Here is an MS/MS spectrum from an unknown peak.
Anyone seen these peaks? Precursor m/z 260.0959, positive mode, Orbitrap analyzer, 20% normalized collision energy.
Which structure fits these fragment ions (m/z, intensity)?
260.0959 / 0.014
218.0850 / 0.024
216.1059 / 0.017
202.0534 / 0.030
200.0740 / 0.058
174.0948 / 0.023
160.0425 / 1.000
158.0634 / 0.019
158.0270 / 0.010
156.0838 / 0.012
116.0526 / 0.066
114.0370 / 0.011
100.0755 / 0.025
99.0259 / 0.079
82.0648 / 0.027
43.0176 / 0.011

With [M+H]+ as the ion type, we get M = 260.0959 - 1.0073 = 259.0886.
Neutral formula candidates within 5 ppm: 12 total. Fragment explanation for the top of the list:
C9H11F2N5O2 +2.1 ppm, 86%
C12H13N5S -2.1 ppm, 14%
C11H17NO4S +3.1 ppm, 100%
C9H19F2NOS2 +3.9 ppm, 13%
The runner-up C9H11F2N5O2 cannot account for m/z 116.0526, which C11H17NO4S explains as C5H10NS+.
The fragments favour C11H17NO4S (+3.1 ppm; RDBE 4).
Observed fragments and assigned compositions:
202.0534 C8H12NO3S+, loss of C3H6O
200.0740 C9H14NO2S+, loss of C2H4O2
160.0425 C6H10NO2S+, loss of C5H8O2
116.0526 C5H10NS+, loss of C6H8O4
99.0259 C5H7S+, loss of C6H11NO4
Give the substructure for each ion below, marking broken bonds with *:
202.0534 *C(=O)N1CC(SC(C)=O)CC1CO
200.0740 *CC1CC(S*)CN1C(=O)OCC=C
The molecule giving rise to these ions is C=CCOC(=O)N1CC(SC(C)=O)CC1CO (C11H17NO4S).
